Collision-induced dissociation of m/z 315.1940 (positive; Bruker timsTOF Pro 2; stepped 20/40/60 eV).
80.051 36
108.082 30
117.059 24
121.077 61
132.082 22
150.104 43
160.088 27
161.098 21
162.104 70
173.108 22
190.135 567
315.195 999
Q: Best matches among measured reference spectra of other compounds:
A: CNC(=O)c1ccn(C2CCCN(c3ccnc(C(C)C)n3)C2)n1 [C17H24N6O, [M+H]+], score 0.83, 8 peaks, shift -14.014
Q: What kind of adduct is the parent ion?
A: [M+H]+
Q: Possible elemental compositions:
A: C14H27N4O2P (-1.4 ppm), C16H22N6O (+3.9 ppm), C18H28F2S (-4.0 ppm), C21H24F2 (+6.7 ppm), C17H27FO4 (-8.3 ppm); 21 CHNOPSFCl formulas within 10 ppm
Q: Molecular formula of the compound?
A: C16H22N6O
Q: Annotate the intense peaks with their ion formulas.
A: 190.135 C11H16N3+; 162.104 C9H12N3+; 150.104 C8H12N3+; 121.077 C7H9N2+
Q: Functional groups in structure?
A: amide, pyrrolidine, pyrazole, pyrimidine
Q: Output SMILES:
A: CC(=O)Nc1ccn(C2CCN(c3nc(C)nc(C)c3C)C2)n1
